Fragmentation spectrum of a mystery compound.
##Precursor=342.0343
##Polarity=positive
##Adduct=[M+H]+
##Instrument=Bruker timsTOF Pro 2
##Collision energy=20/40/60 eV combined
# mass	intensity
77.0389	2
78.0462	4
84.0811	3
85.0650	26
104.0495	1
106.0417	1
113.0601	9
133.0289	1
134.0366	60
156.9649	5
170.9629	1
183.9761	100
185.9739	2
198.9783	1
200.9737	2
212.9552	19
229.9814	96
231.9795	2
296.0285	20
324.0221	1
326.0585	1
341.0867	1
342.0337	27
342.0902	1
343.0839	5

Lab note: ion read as [M+H]+, so M = 342.0343 - 1.0073 = 341.0270 Da.
The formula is C14H16BrNO4 (+2.2 ppm, RDBE 7).
Taking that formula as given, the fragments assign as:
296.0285 C13H15BrNO2+, loss of formic acid (or H2O + CO) (CH2O2)
229.9814 C8H9BrNO2+, loss of C6H8O2
212.9552 C8H6BrO2+, loss of C6H11NO2
183.9761 C7H7BrN+, loss of C7H10O4
156.9649 C6H6Br+, loss of C8H11NO4
134.0366 C8H6O2+, loss of C6H11BrNO2
113.0601 C6H9O2+, loss of C8H8BrNO2
85.0650 C5H9O+, loss of C9H8BrNO3
78.0462 C6H6+, loss of C8H11BrNO4
The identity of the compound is O=C(NC(C(=O)O)c1ccccc1Br)C1CCOCC1, formula C14H16BrNO4.
